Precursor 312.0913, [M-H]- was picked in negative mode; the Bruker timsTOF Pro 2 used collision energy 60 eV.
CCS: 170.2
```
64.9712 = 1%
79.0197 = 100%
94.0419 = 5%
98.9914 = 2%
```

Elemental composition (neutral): C14H19NO5S. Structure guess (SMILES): Cc1oc(C)c(S(=O)(=O)N2CC3CCCC3C2)c1C(=O)O.
